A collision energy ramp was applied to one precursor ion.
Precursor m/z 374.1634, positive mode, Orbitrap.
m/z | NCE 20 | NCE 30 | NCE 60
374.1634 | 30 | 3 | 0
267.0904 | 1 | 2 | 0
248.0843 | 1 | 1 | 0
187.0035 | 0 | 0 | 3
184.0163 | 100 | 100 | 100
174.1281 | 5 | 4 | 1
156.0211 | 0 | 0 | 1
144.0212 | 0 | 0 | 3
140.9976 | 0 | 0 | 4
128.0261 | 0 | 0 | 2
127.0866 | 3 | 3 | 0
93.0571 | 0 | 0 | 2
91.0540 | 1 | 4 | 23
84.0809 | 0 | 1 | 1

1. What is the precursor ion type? [M+H]+
2. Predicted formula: C20H24ClN3O2
3. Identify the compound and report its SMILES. COc1cc(N)c(Cl)cc1C(=O)NC1CCN(Cc2ccccc2)CC1
4. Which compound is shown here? Clebopride
